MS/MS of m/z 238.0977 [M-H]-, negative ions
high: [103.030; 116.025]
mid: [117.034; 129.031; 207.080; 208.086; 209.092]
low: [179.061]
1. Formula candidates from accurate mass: C14H13N3O (-3.7 ppm), C6H14FN5O4 (+8.3 ppm), C11H14FN3O2 (-8.5 ppm); 9 CHNOPSFCl formulas within 10 ppm
2. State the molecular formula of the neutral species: C14H13N3O
3. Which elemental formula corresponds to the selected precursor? C14H12N3O-
4. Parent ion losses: CH2O (formaldehyde) to 208.086
5. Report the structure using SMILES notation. N#Cc1ccc(NC(CO)c2ccccc2)nc1
6. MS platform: Bruker timsTOF Pro 2
7. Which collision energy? 40 eV
8. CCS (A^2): 168.6
